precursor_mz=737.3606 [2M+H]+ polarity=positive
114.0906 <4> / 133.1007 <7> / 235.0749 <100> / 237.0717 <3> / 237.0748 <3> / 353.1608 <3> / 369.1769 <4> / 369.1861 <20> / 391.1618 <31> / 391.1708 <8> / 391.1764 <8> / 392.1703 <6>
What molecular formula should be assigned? C18H28N2O4S
What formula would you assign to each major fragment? 235.0749 C8H15N2O4S+, 133.1007 C10H13+, 114.0906 C6H12NO+
Propose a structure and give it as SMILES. Cc1cc(C)c(C)c(S(=O)(=O)NCC(=O)N2CC(C)OC(C)C2)c1C
Give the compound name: N-[2-(2,6-dimethylmorpholin-4-yl)-2-oxoethyl]-2,3,5,6-tetramethylbenzene-1-sulfonamide
Which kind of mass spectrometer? Bruker timsTOF Pro 2
Collision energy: 40 eV
